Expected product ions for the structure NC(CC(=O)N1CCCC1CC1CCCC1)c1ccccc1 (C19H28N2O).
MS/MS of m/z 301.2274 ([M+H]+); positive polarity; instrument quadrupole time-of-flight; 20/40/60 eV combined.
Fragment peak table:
70.0659   7% (C4H8N+)
79.0546   10% (C6H7+)
81.0706   23% (C6H9+)
95.0860   18% (C7H11+)
98.0606   98% (C5H8NO+)
100.0761   12% (C5H10NO+)
106.0656   22% (C7H8N+)
152.1440   18% (C10H18N+)
180.1390   100% (C11H18NO+)
196.1702   40% (C12H22NO+)
284.2015   15% (C19H26NO+)
301.2286   21% (C19H29N2O+)
CCS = 180.3
